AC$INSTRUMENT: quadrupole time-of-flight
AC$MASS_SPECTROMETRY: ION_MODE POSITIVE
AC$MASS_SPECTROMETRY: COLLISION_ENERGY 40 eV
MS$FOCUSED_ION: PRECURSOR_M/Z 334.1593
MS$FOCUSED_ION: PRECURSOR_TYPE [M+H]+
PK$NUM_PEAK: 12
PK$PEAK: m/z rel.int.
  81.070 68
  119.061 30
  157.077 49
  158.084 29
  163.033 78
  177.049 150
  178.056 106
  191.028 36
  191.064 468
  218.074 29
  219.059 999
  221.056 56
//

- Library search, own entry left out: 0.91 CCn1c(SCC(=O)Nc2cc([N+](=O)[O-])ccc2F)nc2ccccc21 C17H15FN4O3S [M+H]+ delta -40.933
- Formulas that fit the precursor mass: C17H23N3O2S (+2.8 ppm), C14H27N3O2S2 (-7.3 ppm), C19H24ClNO2 (+7.4 ppm), C13H27Cl2F2N3 (-9.0 ppm); 47 CHNOPSFCl formulas within 10 ppm
- Which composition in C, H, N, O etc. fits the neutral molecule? C17H23N3O2S
- Substructures: amide; alcohol; thioether; benzene ring; imidazole
- Give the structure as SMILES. c1ccc2nc(SCC(=O)NC3CCC(O)CC3)n(CC)c2c1
